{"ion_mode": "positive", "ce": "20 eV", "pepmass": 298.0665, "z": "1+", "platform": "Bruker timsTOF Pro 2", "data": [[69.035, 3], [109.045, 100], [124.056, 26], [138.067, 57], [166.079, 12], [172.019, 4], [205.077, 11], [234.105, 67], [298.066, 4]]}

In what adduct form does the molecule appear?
[M+H]+
What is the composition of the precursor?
C12H13FN3O3S+
What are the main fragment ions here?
109.045 C7H6F+
State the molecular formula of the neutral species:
C12H12FN3O3S
What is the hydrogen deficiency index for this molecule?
8
Moieties:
aniline nitrogen; sulfonamide; benzene ring; aryl fluoride
Assigned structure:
O=S(=O)(Cc1ccccc1F)Nc1noc(C2CC2)n1
